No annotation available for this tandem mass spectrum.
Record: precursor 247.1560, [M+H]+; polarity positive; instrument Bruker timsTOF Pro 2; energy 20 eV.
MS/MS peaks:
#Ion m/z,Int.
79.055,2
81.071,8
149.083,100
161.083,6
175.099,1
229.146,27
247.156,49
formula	C13H18N4O
smiles	CCc1nc(C#N)cc(NC(C)C2(CO)CC2)n1
